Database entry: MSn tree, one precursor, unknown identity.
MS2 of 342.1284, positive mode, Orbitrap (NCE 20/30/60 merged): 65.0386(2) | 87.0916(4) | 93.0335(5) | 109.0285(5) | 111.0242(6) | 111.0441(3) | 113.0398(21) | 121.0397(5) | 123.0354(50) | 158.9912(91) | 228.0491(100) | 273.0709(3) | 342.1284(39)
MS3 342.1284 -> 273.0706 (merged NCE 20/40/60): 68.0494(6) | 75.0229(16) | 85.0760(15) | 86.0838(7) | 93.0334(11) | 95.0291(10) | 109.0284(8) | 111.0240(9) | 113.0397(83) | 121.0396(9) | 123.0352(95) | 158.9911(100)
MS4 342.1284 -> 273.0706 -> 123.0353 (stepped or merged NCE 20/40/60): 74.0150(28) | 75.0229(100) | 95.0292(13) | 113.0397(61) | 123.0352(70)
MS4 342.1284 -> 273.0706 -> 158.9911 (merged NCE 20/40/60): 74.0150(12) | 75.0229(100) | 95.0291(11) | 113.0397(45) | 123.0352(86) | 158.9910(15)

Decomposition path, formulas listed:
C15H21FN3O3S+ -(C4H7N)-> C11H14FN2O3S+ -(C5H10N2O)-> C6H4FO2S+
{"adduct": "[M+H]+", "formula": "C15H20FN3O3S", "smiles": "c1ccc(S(=O)(=O)N2CCCC2C(=O)N2CCNCC2)c(F)c1"}
